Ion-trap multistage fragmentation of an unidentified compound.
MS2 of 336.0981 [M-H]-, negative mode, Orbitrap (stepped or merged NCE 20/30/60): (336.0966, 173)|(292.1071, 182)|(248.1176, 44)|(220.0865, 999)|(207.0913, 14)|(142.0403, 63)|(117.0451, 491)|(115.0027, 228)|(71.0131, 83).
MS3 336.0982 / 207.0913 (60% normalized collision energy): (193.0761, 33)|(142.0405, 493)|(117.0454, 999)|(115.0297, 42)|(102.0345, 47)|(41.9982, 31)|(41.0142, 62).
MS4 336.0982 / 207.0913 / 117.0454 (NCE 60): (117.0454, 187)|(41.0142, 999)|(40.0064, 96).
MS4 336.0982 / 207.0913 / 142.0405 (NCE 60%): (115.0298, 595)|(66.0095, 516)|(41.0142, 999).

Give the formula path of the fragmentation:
C18H14N3O4-, minus C4H3NO4 gives C14H11N2-
- Anyone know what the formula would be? C18H15N3O4
- Molecular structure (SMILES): O=C(O)CC(Nc1nc(-c2ccccc2)nc2ccccc12)C(=O)O
